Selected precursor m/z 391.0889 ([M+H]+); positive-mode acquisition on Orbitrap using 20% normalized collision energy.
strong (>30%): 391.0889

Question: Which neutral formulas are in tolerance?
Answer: C20H14F4N2S (+0.6 ppm), C17H18N4O3S2 (-1.0 ppm), C18H16F5O2P (+2.1 ppm), C22H15ClF4 (+4.6 ppm); 100 CHNOPSFCl formulas within 5 ppm
Question: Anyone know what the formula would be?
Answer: C17H18N4O3S2
